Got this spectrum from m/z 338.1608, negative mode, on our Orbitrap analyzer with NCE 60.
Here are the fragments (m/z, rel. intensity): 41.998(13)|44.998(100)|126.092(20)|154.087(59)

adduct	[M+HCOO]-
formula	C16H23NO4
precursor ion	C17H24NO6-
fragments	154.087 C8H12NO2-, 126.092 C7H12NO-, 44.998 CHO2-, 41.998 CNO-
diagnostic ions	41.998 = cyanate
smiles	COC(=O)C(Cc1ccc(O)cc1)NC(=O)CCCCC
name	Defensamide
